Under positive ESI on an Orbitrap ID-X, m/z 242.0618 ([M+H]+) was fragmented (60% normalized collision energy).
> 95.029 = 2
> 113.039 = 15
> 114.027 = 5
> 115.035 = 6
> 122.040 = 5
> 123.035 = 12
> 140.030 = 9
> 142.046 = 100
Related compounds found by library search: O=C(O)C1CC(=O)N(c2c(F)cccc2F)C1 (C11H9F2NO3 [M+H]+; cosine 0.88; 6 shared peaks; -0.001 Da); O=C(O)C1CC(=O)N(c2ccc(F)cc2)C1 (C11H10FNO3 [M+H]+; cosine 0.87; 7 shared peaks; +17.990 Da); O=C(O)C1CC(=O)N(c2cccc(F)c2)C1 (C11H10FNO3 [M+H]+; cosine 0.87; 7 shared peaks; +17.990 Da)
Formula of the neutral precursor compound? C11H9F2NO3
The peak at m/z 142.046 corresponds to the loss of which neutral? C4H4O3
Rings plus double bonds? 7
Functional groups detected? carboxylic acid, lactam, benzene ring, aryl fluoride
What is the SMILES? O=C(O)C1CC(=O)N(c2ccc(F)cc2F)C1
Record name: 1-(2,4-difluorophenyl)-5-oxopyrrolidine-3-carboxylic acid
